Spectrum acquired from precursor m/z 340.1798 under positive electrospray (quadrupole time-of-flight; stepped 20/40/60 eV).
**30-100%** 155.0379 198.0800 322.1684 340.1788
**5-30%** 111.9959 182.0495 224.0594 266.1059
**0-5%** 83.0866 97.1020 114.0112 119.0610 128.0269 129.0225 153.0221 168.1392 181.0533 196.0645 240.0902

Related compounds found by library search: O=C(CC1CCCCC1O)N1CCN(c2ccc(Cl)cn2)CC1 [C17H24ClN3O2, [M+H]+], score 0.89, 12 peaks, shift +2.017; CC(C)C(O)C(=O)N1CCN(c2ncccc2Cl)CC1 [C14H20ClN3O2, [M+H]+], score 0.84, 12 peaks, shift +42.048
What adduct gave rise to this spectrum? [M+H]+
Formula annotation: C17H26ClN3O2
Peak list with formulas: 322.1684 C17H25ClN3O+, 266.1059 C13H17ClN3O+, 240.0902 C11H15ClN3O+, 224.0594 C10H11ClN3O+, 198.0800 C9H13ClN3+, 182.0495 C8H9ClN3+, 155.0379 C7H8ClN2+, 111.9959 C5H3ClN+
Give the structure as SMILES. CC(C)(C)CC(O)CC(=O)N1CCN(c2ncccc2Cl)CC1
